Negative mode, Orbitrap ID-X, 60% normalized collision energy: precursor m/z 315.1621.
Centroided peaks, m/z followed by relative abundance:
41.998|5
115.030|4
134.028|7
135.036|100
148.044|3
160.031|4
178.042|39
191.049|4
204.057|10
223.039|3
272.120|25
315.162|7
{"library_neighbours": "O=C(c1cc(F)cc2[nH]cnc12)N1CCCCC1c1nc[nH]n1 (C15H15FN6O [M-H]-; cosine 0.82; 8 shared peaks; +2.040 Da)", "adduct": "[M-H]-", "candidate_formulas": "C13H26F2O6 (-1.2 ppm), C17H21FN4O (-1.8 ppm), C10H18F2N10 (+3.1 ppm); 13 CHNOPSFCl formulas within 5 ppm", "formula": "C17H21FN4O", "diagnostic_ions": "41.998 = cyanate", "groups": "amide; tertiary amine; benzene ring; piperidine; pyrrolidine; imidazole; aryl fluoride", "smiles": "CN1CCC2(CCCN2C(=O)c2cc(F)cc3[nH]cnc23)CC1"}
